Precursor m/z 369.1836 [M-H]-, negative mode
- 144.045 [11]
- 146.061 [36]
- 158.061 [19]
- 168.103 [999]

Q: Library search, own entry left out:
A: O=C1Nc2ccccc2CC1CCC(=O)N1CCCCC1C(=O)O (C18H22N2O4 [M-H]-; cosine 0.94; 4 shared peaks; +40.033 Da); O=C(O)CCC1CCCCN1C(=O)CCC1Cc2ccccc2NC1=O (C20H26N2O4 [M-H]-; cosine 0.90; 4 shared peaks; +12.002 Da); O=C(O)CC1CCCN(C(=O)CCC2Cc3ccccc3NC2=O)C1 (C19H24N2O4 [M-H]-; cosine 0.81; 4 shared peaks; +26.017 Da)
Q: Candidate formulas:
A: C14H23F5N6 (+1.2 ppm), C16H32FO6P (-3.2 ppm), C21H26N2O4 (+4.4 ppm), C11H24F2N8O4 (+5.5 ppm); 63 CHNOPSFCl formulas within 10 ppm
Q: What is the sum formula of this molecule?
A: C21H26N2O4
Q: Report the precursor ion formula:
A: C21H25N2O4-
Q: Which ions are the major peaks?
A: 168.103 C9H14NO2-, 146.061 C9H8NO-
Q: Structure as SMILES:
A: O=C1Nc2ccccc2CC1CCC(=O)N1C(C(=O)O)CC2CCCCC21
Q: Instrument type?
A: Bruker timsTOF Pro 2
Q: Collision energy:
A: 40 eV
Q: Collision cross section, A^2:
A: 190.3
